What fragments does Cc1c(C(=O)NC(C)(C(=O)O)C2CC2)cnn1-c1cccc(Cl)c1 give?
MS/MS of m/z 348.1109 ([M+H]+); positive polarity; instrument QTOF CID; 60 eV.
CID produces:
111.0003 (665), 123.0006 (124), 129.0575 (119), 150.0117 (331), 152.0272 (849), 155.0615 (418), 156.0685 (354), 164.0274 (338), 184.0642 (246), 191.0377 (115), 219.0329 (999)
Collision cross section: 187.3
